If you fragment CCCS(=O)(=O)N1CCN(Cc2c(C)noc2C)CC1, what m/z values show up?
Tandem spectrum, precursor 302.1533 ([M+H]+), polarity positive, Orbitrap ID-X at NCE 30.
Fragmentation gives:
**Tall (above 30% of base peak)** 68.0491 [C4H6N+]; 110.0596 [C6H8NO+]
**Medium (5-30%)** 193.1006 [C7H17N2O2S+]
**Short (below 5%)** 62.0182 [C2H6S+]; 83.0600 [C4H7N2+]
